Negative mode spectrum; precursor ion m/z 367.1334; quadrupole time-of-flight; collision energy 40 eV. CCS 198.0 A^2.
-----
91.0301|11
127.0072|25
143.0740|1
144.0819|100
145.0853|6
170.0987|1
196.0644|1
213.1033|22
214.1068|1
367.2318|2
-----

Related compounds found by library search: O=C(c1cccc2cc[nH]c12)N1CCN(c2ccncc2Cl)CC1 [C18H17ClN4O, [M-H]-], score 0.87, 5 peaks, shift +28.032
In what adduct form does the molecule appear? [M-H]-
Formula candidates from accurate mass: C20H21ClN4O (+0.8 ppm), C14H23ClF2N4O3 (-5.4 ppm), C9H24F3N6O2PS (+9.7 ppm); 99 CHNOPSFCl formulas within 10 ppm
Anyone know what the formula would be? C20H21ClN4O
Interpreted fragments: 213.1033 C13H13N2O-, 144.0819 C10H10N-, 127.0072 C5H4ClN2-, 91.0301 C5H3N2-
Which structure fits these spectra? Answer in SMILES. Cc1ccc2[nH]c(C(=O)N3CCN(c4ncccc4Cl)CC3)cc2c1C
